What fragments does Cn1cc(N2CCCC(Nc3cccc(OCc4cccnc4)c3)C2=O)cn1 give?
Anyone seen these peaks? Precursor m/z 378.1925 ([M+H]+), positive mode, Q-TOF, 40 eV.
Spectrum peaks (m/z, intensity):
92.050[8] <C6H6N+>
93.058[7] <C6H7N+>
108.056[5] <C5H6N3+>
146.061[3] <C9H8NO+>
149.095[3]
150.103[100] <C8H12N3+>
160.077[3] <C10H10NO+>
161.084[18] <C8H9N4+>
201.104[2] <C12H13N2O+>
253.134[19] <C16H17N2O+>
Collision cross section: 184.2
